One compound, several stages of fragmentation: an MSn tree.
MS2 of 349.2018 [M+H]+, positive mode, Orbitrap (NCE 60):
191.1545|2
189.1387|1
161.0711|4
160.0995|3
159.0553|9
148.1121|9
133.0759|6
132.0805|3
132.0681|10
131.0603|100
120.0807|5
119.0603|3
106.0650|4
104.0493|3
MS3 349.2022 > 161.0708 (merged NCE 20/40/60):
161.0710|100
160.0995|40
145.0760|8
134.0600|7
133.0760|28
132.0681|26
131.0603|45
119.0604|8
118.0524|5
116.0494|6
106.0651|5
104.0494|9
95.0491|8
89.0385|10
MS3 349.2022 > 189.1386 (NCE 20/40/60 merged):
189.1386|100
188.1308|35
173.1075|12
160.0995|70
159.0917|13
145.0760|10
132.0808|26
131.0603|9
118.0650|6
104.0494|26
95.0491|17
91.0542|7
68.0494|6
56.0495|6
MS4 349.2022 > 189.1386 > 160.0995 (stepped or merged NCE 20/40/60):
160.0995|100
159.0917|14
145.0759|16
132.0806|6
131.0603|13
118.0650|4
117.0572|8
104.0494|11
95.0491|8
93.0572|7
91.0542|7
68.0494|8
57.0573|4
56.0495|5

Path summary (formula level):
C21H25N4O+ -(C12H16N2)-> C9H9N2O+
C21H25N4O+ -(C9H8N2O)-> C12H17N2+ -(C2H5)-> C10H12N2+
- Formula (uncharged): C21H24N4O
- Structure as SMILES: CCC1CN(c2ccccc2)CCN1C(=O)Cc1c[nH]c2ncccc12
- Which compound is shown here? 1-(2-ethyl-4-phenylpiperazin-1-yl)-2-{1H-pyrrolo[2,3-b]pyridin-3-yl}ethan-1-one
